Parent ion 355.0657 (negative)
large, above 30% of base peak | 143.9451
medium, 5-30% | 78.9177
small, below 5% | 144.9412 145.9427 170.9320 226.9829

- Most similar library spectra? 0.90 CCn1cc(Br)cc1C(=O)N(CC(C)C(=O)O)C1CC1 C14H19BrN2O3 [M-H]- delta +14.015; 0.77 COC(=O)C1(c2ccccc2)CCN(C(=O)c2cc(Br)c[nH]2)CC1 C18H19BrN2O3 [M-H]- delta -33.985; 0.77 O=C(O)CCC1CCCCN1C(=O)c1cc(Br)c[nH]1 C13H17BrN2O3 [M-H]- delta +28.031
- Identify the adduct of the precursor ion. [M-H]-
- What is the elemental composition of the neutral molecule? C15H21BrN2O3
- Main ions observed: 226.9829 C8H8BrN2O-; 143.9451 C4H3BrN-; 78.9177 Br-
- Peaks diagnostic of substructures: 78.9177 = bromide
- IHD? 6
- Assigned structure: CC(CN(C(=O)c1cc(Br)cn1C(C)C)C1CC1)C(=O)O
- Which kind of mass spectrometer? Bruker timsTOF Pro 2
- Which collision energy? 60 eV
- Collision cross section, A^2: 184.6
